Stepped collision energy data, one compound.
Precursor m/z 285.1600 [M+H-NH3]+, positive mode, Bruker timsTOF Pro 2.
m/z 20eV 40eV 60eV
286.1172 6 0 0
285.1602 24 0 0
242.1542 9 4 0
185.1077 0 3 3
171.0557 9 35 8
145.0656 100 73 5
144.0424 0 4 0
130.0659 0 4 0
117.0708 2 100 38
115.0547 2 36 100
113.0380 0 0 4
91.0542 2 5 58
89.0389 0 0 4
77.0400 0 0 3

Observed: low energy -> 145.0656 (C10H9O+) base peak; high energy -> 115.0547 (C9H7+) base peak.
Anyone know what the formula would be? C17H23N3O2
Best-matching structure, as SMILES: NC(=O)NCC1CCCCN1C(=O)c1cccc2c1CCC2
